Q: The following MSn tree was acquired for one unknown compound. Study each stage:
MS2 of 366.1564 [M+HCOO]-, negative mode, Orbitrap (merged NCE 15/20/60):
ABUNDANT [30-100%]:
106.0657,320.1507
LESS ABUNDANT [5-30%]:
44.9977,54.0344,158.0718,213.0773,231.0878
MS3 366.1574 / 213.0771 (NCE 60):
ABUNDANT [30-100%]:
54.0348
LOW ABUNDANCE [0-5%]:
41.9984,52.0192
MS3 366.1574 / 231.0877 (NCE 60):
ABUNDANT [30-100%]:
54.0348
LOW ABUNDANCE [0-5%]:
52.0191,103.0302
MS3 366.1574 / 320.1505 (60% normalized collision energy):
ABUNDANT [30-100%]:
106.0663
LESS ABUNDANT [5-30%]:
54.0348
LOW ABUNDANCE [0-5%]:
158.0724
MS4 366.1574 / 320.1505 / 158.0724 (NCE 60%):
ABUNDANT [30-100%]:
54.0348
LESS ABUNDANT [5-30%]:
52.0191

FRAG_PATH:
C19H20N5O3-, minus C8H11NO2 gives C11H9N4O-
C19H20N5O3-, minus CH2O2 gives C18H18N5O-, minus C9H10N2O gives C9H8N3-
Elemental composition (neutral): C18H19N5O. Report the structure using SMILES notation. Cc1ccccc1NC(=O)NCc1cc(-c2ccncc2)nn1C.
